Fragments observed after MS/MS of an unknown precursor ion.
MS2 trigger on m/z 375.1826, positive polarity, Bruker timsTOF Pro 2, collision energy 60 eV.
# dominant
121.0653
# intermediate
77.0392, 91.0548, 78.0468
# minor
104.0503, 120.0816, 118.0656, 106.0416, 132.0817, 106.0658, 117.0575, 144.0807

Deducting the [M+H]+ adduct from the precursor gives 375.1826 - 1.0073 = 374.1753 Da.
81 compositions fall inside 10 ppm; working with C22H22N4O2 (+2.8 ppm; RDBE 14).
Annotated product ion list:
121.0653 C8H9O+, loss of C14H14N4O; methoxybenzyl
104.0503 C7H6N+, loss of C15H17N3O2
91.0548 C7H7+, loss of C15H16N4O2; benzyl/tropylium
78.0468 C6H6+, loss of C16H17N4O2
77.0392 C6H5+, loss of C16H18N4O2; phenyl
Cleaved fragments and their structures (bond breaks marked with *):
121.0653 *Cc1ccc(OC)cc1
91.0548 *Cc1ccc(*)cc1
78.0468 *c1ccccc1
77.0392 *c1ccccc1
Everything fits COc1ccc(Cc2nc(C#N)c(N3CCN(c4ccccc4)CC3)o2)cc1, a C22H22N4O2 molecule.
